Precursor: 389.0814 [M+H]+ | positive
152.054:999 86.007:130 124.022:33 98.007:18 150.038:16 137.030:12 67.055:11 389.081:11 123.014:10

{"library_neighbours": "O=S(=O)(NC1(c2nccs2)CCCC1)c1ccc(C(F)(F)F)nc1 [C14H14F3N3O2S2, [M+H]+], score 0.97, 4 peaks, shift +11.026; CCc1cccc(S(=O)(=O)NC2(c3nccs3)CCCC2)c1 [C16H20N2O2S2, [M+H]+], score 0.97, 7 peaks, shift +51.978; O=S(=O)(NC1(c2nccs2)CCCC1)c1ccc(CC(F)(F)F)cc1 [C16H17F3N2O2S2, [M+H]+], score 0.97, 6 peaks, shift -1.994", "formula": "C16H18F2N2O3S2", "smiles": "O=S(=O)(NC1(c2nccs2)CCCC1)c1ccc(OCC(F)F)cc1", "instrument": "Bruker timsTOF Pro 2", "collision_energy": "stepped 20/40/60 eV", "ccs": "186.6"}
